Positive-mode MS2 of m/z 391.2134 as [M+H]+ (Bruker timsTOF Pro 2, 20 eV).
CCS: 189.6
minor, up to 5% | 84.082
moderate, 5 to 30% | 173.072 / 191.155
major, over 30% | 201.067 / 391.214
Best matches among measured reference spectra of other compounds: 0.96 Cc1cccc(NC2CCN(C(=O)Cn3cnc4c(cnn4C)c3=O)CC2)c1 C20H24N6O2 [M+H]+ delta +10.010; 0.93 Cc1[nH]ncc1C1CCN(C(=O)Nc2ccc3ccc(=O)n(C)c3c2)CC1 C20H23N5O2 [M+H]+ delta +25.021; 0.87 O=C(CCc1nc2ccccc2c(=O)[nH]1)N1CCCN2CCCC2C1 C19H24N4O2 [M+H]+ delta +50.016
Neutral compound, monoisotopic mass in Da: 390.2056
Formulas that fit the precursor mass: C16H32F2O8 (-1.0 ppm), C23H26N4O2 (+1.4 ppm), C16H31N4O5P (+7.5 ppm); 76 CHNOPSFCl formulas within 10 ppm
Chemical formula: C23H26N4O2
Top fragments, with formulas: 201.067 C11H9N2O2+; 191.155 C12H19N2+; 173.072 C10H9N2O+
Moieties: amide, aniline nitrogen, benzene ring, piperidine, pyrimidine
Canonical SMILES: Cc1ccccc1NC1CCN(C(=O)Cn2cnc3c(C)cccc3c2=O)CC1
